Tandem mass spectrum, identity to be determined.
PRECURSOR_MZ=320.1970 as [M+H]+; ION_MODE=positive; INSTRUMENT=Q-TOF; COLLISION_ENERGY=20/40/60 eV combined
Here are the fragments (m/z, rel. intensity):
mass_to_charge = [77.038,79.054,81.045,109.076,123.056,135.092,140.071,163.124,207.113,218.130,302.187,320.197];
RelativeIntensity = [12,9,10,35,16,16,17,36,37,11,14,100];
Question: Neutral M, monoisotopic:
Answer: 319.1896
Question: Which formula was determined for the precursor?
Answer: C17H26N3O3+
Question: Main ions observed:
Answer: 302.187 C17H24N3O2+, 207.113 C11H15N2O2+, 163.124 C10H15N2+, 140.071 C7H10NO2+, 135.092 C8H11N2+, 123.056 C6H7N2O+, 109.076 C6H9N2+, 77.038 C6H5+
Question: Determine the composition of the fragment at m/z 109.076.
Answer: C6H9N2+
Question: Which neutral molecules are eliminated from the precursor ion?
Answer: H2O (water) to 302.187
Question: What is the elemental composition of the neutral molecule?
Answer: C17H25N3O3
Question: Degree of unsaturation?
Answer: 7
Question: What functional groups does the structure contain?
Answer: amide, alcohol, pyrazole
Question: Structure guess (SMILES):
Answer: CCn1cc(C2OCCCC2C(=O)N2CC(O)(C3CC3)C2)cn1
Question: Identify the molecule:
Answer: 3-cyclopropyl-1-[(2R,3R)-2-(1-ethyl-1H-pyrazol-4-yl)oxane-3-carbonyl]azetidin-3-ol
